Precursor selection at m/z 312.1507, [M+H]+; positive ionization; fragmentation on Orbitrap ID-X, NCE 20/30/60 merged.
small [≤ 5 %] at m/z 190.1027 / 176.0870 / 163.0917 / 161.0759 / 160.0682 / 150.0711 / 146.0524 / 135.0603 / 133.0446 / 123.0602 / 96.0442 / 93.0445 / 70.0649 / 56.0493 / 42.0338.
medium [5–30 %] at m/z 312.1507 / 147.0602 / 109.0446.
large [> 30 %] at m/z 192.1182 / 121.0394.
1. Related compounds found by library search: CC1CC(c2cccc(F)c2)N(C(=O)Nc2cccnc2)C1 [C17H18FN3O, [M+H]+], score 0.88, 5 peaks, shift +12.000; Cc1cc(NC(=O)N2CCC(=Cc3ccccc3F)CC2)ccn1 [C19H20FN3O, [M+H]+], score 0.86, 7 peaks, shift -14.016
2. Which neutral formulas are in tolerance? C18H18FN3O (+0.1 ppm), C10H20ClF2N7 (-0.8 ppm), C9H21N5O7 (-2.2 ppm), C15H19F2N3O2 (-3.6 ppm); 14 CHNOPSFCl formulas within 5 ppm
3. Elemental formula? C18H18FN3O
4. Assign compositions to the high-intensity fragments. 192.1182 C12H15FN+, 147.0602 C10H8F+, 121.0394 C6H5N2O+, 109.0446 C7H6F+, 96.0442 C5H6NO+
5. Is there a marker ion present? 109.0446 = fluorobenzyl
6. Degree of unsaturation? 11
7. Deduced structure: O=C(Nc1ccncc1)N1CCC(=Cc2ccccc2F)CC1
